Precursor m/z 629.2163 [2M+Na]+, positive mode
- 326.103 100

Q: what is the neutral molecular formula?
C14H14FN5O2
Assigned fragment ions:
326.103 C14H14FN5NaO2+
Equivalents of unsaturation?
10
Instrument:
Bruker timsTOF Pro 2
Collision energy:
stepped 20/40/60 eV
CCS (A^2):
233.7
